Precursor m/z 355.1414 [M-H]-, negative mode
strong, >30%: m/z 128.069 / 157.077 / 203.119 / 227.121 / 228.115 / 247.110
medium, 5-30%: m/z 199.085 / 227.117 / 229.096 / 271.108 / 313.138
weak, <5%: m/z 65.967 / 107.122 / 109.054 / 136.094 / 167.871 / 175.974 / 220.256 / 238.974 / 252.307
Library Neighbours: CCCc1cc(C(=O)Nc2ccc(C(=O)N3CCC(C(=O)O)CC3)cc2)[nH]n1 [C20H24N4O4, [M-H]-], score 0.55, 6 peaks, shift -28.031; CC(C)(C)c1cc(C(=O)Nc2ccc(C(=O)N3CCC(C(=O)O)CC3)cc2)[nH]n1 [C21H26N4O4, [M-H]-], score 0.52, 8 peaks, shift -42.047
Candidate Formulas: C18H20N4O4 (+0.6 ppm), C13H29ClN4OS2 (+4.3 ppm), C10H22ClF5N6 (-7.8 ppm), C13H23ClF6N2 (+9.2 ppm); 71 CHNOPSFCl formulas within 10 ppm
Formula: C18H20N4O4
Smiles: Cc1cc(C(=O)Nc2ccc(C(=O)N3CCC(C(=O)O)CC3)cc2)n[nH]1
Instrument: Bruker timsTOF Pro 2
Collision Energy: 40 eV
Ccs: 205.2
